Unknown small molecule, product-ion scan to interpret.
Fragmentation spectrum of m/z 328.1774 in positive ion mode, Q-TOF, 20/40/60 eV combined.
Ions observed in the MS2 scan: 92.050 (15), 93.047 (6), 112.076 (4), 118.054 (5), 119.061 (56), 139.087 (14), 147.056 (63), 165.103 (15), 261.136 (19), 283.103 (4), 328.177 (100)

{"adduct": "[M+H]+", "neutral_mass": "327.1695", "precursor_ion": "C17H22N5O2+", "formula": "C17H21N5O2", "rdbe": "10", "smiles": "Cc1nnc(C2CCCN(C(=O)c3cnc(C4CC4)nc3)C2C)o1"}
